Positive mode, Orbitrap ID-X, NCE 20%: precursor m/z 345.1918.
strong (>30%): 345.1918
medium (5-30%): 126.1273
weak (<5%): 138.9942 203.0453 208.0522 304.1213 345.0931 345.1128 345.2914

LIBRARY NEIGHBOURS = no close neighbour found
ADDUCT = [M+H]+
CANDIDATE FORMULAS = C18H32O2S2 (+0.4 ppm), C18H24N4O3 (-0.9 ppm), C15H30F2O4S (+3.6 ppm); 23 CHNOPSFCl formulas within 5 ppm
FORMULA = C18H24N4O3
FRAGMENTS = 126.1273 C8H16N+
SMILES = CN1CCC(CCNC(=O)c2ccc3c(c2)NC(=O)CNC3=O)CC1
NAME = N-[2-(1-methylpiperidin-4-yl)ethyl]-2,5-dioxo-2,3,4,5-tetrahydro-1H-1,4-benzodiazepine-8-carboxamide
